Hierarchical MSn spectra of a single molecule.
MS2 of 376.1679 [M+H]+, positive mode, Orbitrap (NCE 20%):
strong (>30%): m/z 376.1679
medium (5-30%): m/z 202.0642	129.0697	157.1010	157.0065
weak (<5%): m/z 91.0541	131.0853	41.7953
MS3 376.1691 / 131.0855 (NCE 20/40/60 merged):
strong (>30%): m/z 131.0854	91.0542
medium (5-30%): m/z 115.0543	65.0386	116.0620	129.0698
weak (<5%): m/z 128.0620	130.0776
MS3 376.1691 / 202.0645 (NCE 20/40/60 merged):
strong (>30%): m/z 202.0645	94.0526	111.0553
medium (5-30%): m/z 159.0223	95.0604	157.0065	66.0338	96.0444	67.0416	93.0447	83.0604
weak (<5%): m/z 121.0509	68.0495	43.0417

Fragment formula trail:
C19H26N3O3S+, minus C9H15N3O3S gives C10H11+
C19H26N3O3S+, minus C12H14O gives C7H12N3O2S+
formula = C19H25N3O3S
smiles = CN(C)S(=O)(=O)c1ccc(NCC2(c3ccccc3)CCOCC2)nc1
name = N,N-dimethyl-6-{[(4-phenyloxan-4-yl)methyl]amino}pyridine-3-sulfonamide
